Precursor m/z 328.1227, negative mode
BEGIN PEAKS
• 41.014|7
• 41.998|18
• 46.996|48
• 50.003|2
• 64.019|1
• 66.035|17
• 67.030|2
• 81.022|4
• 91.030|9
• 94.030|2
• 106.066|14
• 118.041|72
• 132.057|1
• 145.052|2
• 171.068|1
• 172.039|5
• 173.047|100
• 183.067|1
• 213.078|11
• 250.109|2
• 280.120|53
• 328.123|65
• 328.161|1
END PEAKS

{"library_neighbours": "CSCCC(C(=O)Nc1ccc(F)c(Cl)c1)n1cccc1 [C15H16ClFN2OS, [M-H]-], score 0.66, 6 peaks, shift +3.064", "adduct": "[M-H]-", "formula": "C16H19N5OS", "neutral_losses": "CH4S (methanethiol) to 280.120", "diagnostic_ions": "41.998 = cyanate", "groups": "amide; thioether; pyridine", "smiles": "c1ccn2c(CNC(=O)C(CCSC)n3cccc3)nnc2c1", "instrument": "Orbitrap ID-X, MSn scans merged into one pseudo-MS2", "collision_energy": "stepped or merged NCE 20/30/40/60"}
